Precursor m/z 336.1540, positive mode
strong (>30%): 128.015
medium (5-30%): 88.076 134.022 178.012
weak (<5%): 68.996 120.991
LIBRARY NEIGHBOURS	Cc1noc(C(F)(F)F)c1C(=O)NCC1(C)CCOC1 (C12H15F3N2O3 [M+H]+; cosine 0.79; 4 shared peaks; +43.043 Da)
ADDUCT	[M+H]+
FORMULA	C14H20F3N3O3
SMILES	Cc1noc(C(F)(F)F)c1C(=O)NCC(C)(C)N1CCOCC1
INSTRUMENT	Bruker timsTOF Pro 2
COLLISION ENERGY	60 eV
CCS	169.9
